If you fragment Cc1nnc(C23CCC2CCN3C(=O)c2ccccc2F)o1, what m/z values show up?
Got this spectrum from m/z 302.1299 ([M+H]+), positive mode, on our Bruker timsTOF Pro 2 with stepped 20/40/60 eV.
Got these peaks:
95.030	28
123.025	100
151.088	5
162.104	5
163.089	11
218.099	6
260.120	14
302.130	29
Collision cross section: 165.5
